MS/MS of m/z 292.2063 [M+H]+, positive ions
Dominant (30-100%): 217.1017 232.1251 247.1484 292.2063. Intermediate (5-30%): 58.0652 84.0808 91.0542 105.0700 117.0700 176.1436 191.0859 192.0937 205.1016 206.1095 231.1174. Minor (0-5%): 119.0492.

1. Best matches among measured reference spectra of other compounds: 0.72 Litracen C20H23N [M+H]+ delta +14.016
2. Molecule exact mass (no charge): 291.1987
3. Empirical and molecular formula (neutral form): C21H25N
4. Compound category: Benzenoids > Anthracenes
5. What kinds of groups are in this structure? tertiary amine, benzene ring
6. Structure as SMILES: CN(C)CCC=C1c2ccccc2C(C)(C)c2ccccc21
7. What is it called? Melitracen
8. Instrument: Orbitrap ID-X
9. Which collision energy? stepped or merged NCE 20/30/60
